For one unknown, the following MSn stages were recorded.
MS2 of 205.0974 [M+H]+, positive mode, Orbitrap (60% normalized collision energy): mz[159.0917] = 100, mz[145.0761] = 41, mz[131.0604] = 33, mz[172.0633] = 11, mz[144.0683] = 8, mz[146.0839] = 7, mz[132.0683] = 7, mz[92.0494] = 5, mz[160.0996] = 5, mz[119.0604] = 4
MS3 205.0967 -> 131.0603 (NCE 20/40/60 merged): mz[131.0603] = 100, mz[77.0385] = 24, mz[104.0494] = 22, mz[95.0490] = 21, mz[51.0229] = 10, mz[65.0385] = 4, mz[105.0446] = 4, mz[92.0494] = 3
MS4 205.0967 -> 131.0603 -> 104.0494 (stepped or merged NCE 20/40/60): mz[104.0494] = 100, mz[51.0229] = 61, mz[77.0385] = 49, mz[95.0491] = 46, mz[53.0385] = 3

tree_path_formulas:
C11H13N2O2+ -(C3H6O2)-> C8H7N2+ -(CHN)-> C7H6N+
formula: C11H12N2O2
smiles: CCc1nc2ccccc2n1CC(=O)O
